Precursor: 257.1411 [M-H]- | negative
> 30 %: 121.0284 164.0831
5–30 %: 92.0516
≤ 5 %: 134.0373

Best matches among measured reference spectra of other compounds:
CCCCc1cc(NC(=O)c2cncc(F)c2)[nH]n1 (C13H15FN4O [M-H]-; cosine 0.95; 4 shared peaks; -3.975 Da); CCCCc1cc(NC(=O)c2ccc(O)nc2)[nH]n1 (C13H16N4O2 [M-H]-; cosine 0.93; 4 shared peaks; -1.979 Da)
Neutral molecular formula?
C14H18N4O
What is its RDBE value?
8
SMILES:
CCCCc1cc(NC(=O)c2cncc(C)c2)[nH]n1
Instrument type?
Bruker timsTOF Pro 2
CE:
40 eV
Collision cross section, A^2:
169.6
